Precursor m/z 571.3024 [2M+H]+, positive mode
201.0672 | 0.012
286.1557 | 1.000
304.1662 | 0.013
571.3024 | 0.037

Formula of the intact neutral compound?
C16H19N3O2
Candidate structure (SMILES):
C1CCCCN1C(=O)c1cccc(-n2c(C)c[nH]c2=O)c1
Instrument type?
Bruker timsTOF Pro 2
Energy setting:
20 eV
CCS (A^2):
242.0
